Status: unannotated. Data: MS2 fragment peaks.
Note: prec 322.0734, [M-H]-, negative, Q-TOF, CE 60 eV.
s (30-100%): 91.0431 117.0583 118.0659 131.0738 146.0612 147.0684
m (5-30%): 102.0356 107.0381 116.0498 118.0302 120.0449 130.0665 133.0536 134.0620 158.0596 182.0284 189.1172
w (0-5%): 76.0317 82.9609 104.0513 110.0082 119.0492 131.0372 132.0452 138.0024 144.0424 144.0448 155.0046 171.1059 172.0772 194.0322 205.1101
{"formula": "C13H16F3NO3S", "groups": "sulfone, alcohol, aniline nitrogen, benzene ring, trifluoromethyl", "smiles": "C1(O)CCC(Nc2ccc(S(=O)(=O)C(F)(F)F)cc2)CC1"}
